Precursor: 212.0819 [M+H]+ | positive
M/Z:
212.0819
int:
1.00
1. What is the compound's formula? C12H9N3O
2. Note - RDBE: 10
3. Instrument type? Orbitrap ID-X
4. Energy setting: 20% (normalized)
